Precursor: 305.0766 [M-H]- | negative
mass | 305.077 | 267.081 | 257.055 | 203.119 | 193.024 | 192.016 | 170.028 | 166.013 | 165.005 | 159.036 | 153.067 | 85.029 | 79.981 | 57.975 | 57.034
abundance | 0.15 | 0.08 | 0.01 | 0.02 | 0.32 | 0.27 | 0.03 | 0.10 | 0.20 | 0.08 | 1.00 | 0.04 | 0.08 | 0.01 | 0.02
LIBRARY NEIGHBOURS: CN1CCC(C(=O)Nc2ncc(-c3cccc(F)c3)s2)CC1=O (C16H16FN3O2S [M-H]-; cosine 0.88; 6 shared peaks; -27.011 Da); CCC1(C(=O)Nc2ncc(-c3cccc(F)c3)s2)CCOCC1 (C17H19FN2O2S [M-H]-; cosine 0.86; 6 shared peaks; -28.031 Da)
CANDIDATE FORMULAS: C15H15FN2O2S (+0.2 ppm), C10H18F4N2S2 (-2.9 ppm), C8H19ClN2O8 (+2.9 ppm); 29 CHNOPSFCl formulas within 5 ppm
FORMULA: C15H15FN2O2S
FRAGMENTS: 193.024 C9H6FN2S-; 192.016 C9H5FN2S-; 85.029 C4H5O2-
SMILES: CC1OCCC1C(=O)Nc1ncc(-c2ccc(F)cc2)s1
NAME: N-[5-(4-fluorophenyl)-1,3-thiazol-2-yl]-2-methyloxolane-3-carboxamide
INSTRUMENT: Orbitrap ID-X
COLLISION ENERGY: 45% (normalized)
